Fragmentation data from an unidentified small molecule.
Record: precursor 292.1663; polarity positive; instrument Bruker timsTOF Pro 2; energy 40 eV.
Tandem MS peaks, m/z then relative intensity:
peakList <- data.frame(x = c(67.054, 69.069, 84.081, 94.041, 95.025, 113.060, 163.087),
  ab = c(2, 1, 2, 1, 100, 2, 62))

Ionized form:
[M+H]+
neutral_monoisotopic_mass:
291.1583
Peak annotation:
163.087 C9H11N2O+; 95.025 C4H3N2O+
Ion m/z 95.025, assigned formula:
C4H3N2O+
Precursor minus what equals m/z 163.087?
C6H11NO2
Which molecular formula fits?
C15H21N3O3
Degree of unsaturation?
7
Anyone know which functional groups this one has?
carboxylic acid; amide; pyrazole
Best-matching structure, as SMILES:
CC(NC(=O)c1ccn(C2CCCC2)n1)(C(=O)O)C1CC1
Which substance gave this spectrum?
2-[(1-cyclopentyl-1H-pyrazol-3-yl)formamido]-2-cyclopropylpropanoic acid
